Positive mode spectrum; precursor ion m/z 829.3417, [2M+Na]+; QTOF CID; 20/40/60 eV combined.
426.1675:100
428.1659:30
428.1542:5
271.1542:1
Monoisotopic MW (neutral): 403.1775
Give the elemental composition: C20H26ClN5O2
Precursor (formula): C40H52Cl2N10NaO4+
Q: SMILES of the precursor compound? O=C(CCNC(=O)c1ccc(Cl)cc1)NCCCc1nnc2n1CCCCC2
